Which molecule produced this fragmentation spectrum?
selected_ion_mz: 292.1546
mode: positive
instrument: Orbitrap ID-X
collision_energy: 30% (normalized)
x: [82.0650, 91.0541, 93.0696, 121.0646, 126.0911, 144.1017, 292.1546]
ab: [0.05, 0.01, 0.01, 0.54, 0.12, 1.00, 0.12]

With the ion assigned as [M+H]+, the free molecule has mass 292.1546 - 1.0073 = 291.1473.
Only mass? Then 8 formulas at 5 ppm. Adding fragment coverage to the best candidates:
C16H21NO4 +0.9 ppm, 100%
C9H21N7O2S -1.4 ppm, 100%
C10H22N5O3P +4.5 ppm, 100%
Fragment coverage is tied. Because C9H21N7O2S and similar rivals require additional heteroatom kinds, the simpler C16H21NO4 is chosen (+0.9 ppm; RDBE 7).
Subformula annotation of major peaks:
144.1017 C7H14NO2+, loss of C9H8O2
126.0911 C7H12NO+, loss of C9H10O3
121.0646 C8H9O+, loss of C8H13NO3
82.0650 C5H8N+, loss of C11H14O4
Structure: COc1ccccc1CC(=O)N1CCC(CC(=O)O)CC1 (C16H21NO4).
